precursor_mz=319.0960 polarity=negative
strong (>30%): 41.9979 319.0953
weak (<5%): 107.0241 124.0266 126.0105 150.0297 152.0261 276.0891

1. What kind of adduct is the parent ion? [M-H]-
2. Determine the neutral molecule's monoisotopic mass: 320.1040
3. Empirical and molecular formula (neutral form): C15H17ClN4O2
4. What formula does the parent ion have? C15H16ClN4O2-
5. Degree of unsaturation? 9
6. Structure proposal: O=c1[nH]c(CN2CCN(c3ccc(Cl)cc3)CC2)cc(=O)[nH]1
7. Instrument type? Orbitrap ID-X
8. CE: NCE 20/45/60 merged
